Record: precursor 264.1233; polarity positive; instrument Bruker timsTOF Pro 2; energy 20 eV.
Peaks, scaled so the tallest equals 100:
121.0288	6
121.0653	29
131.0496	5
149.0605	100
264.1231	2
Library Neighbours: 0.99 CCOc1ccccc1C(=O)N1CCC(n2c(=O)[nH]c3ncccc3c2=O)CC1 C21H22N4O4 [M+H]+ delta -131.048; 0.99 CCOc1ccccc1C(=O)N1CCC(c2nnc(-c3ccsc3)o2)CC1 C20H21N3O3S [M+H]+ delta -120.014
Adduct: [M+H]+
Candidate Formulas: C14H17NO4 (+1.0 ppm), C7H17N7O2S (-1.6 ppm), C11H18FNO5 (-3.3 ppm), C7H14FN7O3 (+6.9 ppm), C12H14FN5O (-8.4 ppm); 14 CHNOPSFCl formulas within 10 ppm
Formula: C14H17NO4
Smiles: CCOc1ccccc1C(=O)N1CCCC1C(=O)O
